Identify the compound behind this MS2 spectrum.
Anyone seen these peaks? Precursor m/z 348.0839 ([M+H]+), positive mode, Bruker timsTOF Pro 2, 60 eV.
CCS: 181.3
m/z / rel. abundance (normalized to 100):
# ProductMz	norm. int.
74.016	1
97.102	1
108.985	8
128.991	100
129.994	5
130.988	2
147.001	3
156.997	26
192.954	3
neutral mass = 347.0758
fragments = 156.997 C6H5O3S+; 128.991 C6H3ClF+
formula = C15H19ClFNO3S
rdbe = 6
smiles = O=C(CS(=O)(=O)c1ccc(F)c(Cl)c1)NC1CCCCCC1
